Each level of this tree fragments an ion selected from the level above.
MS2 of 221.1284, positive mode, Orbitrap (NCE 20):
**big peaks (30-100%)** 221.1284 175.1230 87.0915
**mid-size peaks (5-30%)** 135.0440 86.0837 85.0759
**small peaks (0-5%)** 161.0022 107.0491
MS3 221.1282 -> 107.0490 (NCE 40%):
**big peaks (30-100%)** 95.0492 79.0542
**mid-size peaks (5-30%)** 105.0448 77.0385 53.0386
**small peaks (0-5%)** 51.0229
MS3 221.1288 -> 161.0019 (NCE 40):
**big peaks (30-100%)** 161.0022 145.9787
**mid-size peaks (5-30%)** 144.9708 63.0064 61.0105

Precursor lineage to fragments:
C12H17N2O2+ -(C5H10N2O)-> C7H7O+
Which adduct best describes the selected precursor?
[M+H]+
Top-ranked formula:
C12H16N2O2
Structural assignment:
O=C(O)C(c1ccccc1)N1CCNCC1
Can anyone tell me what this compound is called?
2-phenyl-2-(piperazin-1-yl)acetic acid
